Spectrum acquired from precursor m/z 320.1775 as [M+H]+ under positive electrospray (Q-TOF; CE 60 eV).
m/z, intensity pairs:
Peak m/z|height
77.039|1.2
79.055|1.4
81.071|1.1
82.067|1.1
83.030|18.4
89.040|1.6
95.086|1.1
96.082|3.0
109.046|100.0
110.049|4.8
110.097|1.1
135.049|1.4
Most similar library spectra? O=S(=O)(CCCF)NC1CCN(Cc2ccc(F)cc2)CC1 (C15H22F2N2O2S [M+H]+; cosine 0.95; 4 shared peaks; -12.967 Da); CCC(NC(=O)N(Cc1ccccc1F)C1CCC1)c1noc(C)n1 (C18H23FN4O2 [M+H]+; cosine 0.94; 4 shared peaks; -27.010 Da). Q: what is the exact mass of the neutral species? 319.1696. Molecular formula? C17H22FN3O2. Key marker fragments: 109.046 = fluorobenzyl. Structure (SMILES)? COCC1(C)CCN(c2nc(Cc3ccc(F)cc3)no2)CC1. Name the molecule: 1-{3-[(4-fluorophenyl)methyl]-1,2,4-oxadiazol-5-yl}-4-(methoxymethyl)-4-methylpiperidine.
